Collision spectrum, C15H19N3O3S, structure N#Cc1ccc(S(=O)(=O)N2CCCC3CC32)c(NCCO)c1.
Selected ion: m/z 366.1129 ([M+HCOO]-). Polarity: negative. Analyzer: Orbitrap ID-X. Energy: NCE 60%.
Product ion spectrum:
{"Mz": [44.9978,63.9621,102.0349,116.0506,117.0459,131.0616,141.0459,148.0103,149.0181,159.0025,159.0566,161.0723],
 "I": [100,100,76,16,27,56,22,33,19,56,31,26],
 "assignment": ["","O2S-","C7H4N-","C8H6N-","C7H5N2-","C8H7N2-","C9H5N2-","C7H4N2S-","C7H5N2S-","C8H3N2S-","C9H7N2O-","C9H9N2O-"]}
